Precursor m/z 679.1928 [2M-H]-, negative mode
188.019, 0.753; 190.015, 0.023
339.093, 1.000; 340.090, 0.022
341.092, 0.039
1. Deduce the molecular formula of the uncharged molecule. C14H17FN4O3S
2. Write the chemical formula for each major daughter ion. 188.019 C7H7FNO2S-
3. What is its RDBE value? 8
4. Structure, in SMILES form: Cc1ccc(F)cc1S(=O)(=O)NCc1nnc(C2CCOC2)[nH]1
5. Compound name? 5-fluoro-2-methyl-N-{[5-(oxolan-3-yl)-4H-1,2,4-triazol-3-yl]methyl}benzene-1-sulfonamide
6. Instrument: Bruker timsTOF Pro 2
7. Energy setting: 40 eV
8. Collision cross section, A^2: 240.8
